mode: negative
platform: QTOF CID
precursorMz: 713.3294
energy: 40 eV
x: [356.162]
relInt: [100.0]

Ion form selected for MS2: [2M-H]-. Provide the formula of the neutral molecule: C19H23N3O4. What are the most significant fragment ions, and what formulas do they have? 356.162 C19H22N3O4-.
